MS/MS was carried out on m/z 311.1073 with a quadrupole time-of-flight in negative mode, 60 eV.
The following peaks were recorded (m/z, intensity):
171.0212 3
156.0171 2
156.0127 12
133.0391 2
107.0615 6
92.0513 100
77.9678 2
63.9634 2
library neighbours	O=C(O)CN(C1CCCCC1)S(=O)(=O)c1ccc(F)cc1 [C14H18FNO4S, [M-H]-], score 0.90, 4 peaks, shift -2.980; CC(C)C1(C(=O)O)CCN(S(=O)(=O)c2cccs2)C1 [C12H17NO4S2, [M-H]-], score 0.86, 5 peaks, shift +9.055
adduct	[M-H]-
candidate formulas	C14H20N2O4S (+0.6 ppm), C14H17F5O2 (-0.9 ppm), C13H22ClFO5 (+1.9 ppm); 51 CHNOPSFCl formulas within 10 ppm
formula	C14H20N2O4S
rdbe	6
smiles	Cc1ccc(S(=O)(=O)NC2CC(O)C23CCOCC3)cn1
